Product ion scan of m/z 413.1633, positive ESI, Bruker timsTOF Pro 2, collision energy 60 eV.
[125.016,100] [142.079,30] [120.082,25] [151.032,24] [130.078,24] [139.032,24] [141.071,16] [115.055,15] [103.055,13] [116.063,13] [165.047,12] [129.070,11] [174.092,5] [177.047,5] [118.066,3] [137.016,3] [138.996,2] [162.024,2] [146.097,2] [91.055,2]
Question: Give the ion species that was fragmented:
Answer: [M+H]+
Question: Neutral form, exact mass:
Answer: 412.1554
Question: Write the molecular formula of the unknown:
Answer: C23H25ClN2O3
Question: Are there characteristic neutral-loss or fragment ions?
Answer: 125.016 = chlorobenzyl
Question: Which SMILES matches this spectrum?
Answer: C1COCCC1(C(=O)NC1CCN(c2ccc(C)cc2)C1=O)c1ccccc1Cl
Question: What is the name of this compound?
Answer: 4-(2-chlorophenyl)-N-[1-(4-methylphenyl)-2-oxopyrrolidin-3-yl]oxane-4-carboxamide
